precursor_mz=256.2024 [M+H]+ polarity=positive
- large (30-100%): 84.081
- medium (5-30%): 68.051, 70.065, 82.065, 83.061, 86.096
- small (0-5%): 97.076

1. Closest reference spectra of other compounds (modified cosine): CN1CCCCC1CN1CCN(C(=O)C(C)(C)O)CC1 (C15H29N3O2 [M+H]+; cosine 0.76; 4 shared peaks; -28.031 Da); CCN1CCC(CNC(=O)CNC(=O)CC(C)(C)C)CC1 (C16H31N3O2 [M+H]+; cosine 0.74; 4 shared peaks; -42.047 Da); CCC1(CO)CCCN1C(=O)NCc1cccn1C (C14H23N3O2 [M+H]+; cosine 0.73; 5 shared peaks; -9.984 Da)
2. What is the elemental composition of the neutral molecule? C13H25N3O2
3. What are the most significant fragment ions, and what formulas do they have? 86.096 C5H12N+, 84.081 C5H10N+, 83.061 C4H7N2+, 82.065 C5H8N+, 70.065 C4H8N+, 68.051 C4H6N+
4. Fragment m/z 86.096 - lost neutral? C8H14N2O2
5. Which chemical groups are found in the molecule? amide; alcohol; tertiary amine; piperazine
6. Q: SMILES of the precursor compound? CC(O)CN1CCN(C(=O)CN(C)C2CC2)CC1
7. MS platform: Bruker timsTOF Pro 2
8. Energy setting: 60 eV
9. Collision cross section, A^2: 164.5
